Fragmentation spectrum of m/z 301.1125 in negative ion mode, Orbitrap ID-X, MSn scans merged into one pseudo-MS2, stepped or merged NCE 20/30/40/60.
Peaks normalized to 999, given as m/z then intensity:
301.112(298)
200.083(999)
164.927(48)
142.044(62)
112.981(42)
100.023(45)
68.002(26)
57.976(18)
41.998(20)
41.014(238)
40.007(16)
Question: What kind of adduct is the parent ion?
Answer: [M-H]-
Question: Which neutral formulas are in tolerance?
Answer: C14H20ClFN2O2 (+0.1 ppm), C15H18N4OS (-1.2 ppm), C12H16F2N4O3 (+2.4 ppm), C16H19N2O2P (+4.5 ppm); 19 CHNOPSFCl formulas within 5 ppm
Question: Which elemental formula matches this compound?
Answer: C15H18N4OS
Question: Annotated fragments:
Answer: 142.044 C5H8N3S-; 41.014 CHN2-
Question: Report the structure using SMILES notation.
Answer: CCCc1nsc(NC2CCc3ccccc3NC2=O)n1
